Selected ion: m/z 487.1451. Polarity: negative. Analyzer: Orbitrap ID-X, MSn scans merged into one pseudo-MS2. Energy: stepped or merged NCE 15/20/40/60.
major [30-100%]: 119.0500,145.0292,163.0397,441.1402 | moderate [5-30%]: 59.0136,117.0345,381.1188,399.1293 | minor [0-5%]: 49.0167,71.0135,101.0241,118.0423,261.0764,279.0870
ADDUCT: [M+HCOO]-
NEUTRAL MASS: 442.1475
CANDIDATE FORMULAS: C20H26O11 (-1.4 ppm), C30H19FN2O (-2.8 ppm), C24H24ClF5 (-4.0 ppm), C19H30ClF2O5P (-4.2 ppm); 125 CHNOPSFCl formulas within 5 ppm
FORMULA: C20H26O11
RDBE: 8
CLASS: Lipids and lipid-like molecules / Glycerolipids
GROUPS: ester; phenol; alcohol; glycoside; benzene ring
SMILES: CC(=O)OCC(COC1OC(CO)C(O)C(O)C1O)OC(=O)C=Cc1ccc(O)cc1
NAME: Regaloside I
